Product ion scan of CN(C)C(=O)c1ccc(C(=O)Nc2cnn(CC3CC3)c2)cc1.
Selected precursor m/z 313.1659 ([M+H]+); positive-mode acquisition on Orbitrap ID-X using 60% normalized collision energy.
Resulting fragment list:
pico m/z 42.0338, int. 7 = C2H4N+; pico m/z 53.0385, int. 5 = C4H5+; pico m/z 55.0541, int. 100 = C4H7+; pico m/z 72.0442, int. 19 = C3H6NO+; pico m/z 79.0540, int. 5 = C6H7+; pico m/z 91.0540, int. 11 = C7H7+; pico m/z 103.0176, int. 6 = C7H3O+; pico m/z 104.0255, int. 23 = C7H4O+; pico m/z 105.0333, int. 11 = C7H5O+; pico m/z 116.0492, int. 6 = C8H6N+; pico m/z 120.0805, int. 29 = C8H10N+; pico m/z 131.0602, int. 5 = C8H7N2+; pico m/z 132.0203, int. 5; pico m/z 148.0755, int. 7 = C9H10NO+; pico m/z 176.0704, int. 55 = C10H10NO2+; pico m/z 214.0608, int. 24 = C11H8N3O2+
